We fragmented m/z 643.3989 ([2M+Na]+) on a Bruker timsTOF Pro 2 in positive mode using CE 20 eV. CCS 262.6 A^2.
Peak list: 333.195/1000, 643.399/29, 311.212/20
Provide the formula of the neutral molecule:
C20H26N2O
What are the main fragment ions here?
333.195 C20H26N2NaO+
